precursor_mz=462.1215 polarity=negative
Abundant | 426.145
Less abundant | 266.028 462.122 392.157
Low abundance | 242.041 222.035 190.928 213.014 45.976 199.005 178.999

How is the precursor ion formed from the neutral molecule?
[M+Cl]-
Predicted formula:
C18H23F6N3S
Double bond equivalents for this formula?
6
Connectivity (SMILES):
CN(C)C1CCCCC1NC(=S)NCc1cc(C(F)(F)F)cc(C(F)(F)F)c1
Which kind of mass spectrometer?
Orbitrap ID-X, MSn scans merged into one pseudo-MS2
Collision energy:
NCE 20/30/40/60 merged
